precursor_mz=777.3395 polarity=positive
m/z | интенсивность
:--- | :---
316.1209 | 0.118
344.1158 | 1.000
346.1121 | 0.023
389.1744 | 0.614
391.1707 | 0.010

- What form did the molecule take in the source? [2M+H]+
- Give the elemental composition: C20H25ClN4O2
- Fragment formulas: 344.1158 C18H19ClN3O2+, 316.1209 C17H19ClN3O+
- Which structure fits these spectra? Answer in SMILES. Cn1ncc2c1CCN(C(=O)c1ccc(C(C)C)c(Cl)c1)C2C(=O)N(C)C
- MS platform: Bruker timsTOF Pro 2
- Energy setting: 20 eV
- CCS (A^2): 282.4
